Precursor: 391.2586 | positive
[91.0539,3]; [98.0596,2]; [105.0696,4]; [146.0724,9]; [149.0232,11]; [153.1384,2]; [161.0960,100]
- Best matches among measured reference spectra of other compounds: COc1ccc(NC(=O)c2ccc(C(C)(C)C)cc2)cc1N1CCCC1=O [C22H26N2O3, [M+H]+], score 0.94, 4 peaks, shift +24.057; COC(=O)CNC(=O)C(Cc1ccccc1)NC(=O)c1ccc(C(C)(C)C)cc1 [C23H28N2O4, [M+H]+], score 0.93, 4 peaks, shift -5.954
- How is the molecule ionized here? [M+H]+
- Neutral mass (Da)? 390.2519
- Elemental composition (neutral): C22H34N2O4
- Which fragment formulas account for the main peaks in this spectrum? 161.0960 C11H13O+, 146.0724 C10H10O+
- Can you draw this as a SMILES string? COC(=O)C(CC(C)C)NC(=O)CCCNC(=O)c1ccc(C(C)(C)C)cc1
- MS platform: Orbitrap ID-X
- Which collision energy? 60% (normalized)
